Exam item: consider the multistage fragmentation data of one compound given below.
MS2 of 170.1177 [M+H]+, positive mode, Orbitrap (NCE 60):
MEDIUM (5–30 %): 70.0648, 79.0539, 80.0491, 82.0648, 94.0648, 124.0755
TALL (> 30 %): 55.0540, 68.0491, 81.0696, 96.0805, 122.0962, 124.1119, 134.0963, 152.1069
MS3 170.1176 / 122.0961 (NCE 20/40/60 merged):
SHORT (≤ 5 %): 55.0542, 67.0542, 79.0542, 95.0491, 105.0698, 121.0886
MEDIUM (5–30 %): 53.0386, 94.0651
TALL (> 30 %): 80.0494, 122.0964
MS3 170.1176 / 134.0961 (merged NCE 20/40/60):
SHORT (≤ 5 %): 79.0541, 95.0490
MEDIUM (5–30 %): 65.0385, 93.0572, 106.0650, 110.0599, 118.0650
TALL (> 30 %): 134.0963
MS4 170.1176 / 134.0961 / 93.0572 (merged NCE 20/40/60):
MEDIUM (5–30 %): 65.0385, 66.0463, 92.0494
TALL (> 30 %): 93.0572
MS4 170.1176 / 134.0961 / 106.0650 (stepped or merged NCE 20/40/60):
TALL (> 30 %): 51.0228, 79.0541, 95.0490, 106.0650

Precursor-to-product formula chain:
C9H16NO2+, minus CH4O2 gives C8H12N+
C9H16NO2+, minus H4O2 gives C9H12N+, minus C3H5 gives C6H7N+
C9H16NO2+, minus H4O2 gives C9H12N+, minus C2H4 gives C7H8N+
1. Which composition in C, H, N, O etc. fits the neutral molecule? C9H15NO2
2. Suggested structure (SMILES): O=C(O)C1CC2CCCCN2C1
